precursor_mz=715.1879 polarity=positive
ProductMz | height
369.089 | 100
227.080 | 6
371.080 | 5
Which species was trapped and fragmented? [2M+Na]+. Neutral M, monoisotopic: 346.0987. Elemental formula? C17H18N2O4S. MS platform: Bruker timsTOF Pro 2. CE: 60 eV. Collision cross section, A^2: 243.7.
